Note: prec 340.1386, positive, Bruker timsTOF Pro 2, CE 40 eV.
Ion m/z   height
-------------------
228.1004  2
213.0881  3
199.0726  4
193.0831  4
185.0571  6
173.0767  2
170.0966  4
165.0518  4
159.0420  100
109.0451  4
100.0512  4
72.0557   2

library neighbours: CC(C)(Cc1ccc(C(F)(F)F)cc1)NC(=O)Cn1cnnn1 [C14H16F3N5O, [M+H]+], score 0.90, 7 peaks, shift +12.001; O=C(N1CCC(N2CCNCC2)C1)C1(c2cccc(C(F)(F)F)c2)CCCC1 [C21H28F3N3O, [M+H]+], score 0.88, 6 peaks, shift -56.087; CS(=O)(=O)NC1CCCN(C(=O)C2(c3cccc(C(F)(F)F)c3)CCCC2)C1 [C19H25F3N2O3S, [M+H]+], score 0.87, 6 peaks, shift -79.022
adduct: [M+H]+
formula: C15H16F3N5O
fragments: 185.0571 C10H8F3+; 159.0420 C8H6F3+; 109.0451 C7H6F+
smiles: O=C(Cn1cnnn1)NCC1(c2cccc(C(F)(F)F)c2)CCC1
